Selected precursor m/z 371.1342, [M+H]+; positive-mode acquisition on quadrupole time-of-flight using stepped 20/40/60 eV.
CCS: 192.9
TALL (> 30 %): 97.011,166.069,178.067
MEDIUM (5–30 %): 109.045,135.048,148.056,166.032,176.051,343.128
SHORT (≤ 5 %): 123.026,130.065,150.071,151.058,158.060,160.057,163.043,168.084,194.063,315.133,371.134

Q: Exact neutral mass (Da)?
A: 370.1264
Q: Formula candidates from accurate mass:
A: C19H19FN4OS (+1.5 ppm), C8H19ClF4N8O2 (+3.7 ppm), C9H14F4N10O2 (+8.6 ppm), C14H17ClF2N8 (+9.9 ppm); 110 CHNOPSFCl formulas within 10 ppm
Q: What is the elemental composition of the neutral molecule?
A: C19H19FN4OS
Q: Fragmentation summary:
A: 168.084 C9H14NS+, 166.069 C9H12NS+, 166.032 C8H8NOS+, 123.026 C7H7S+, 109.045 C7H6F+, 97.011 C5H5S+
Q: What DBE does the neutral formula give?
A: 12
Q: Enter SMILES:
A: Cc1cc(F)ccc1-n1cc(C(=O)N2CCC(c3ccsc3)CC2)nn1
Q: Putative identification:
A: 1-[1-(4-fluoro-2-methylphenyl)-1H-1,2,3-triazole-4-carbonyl]-4-(thiophen-3-yl)piperidine
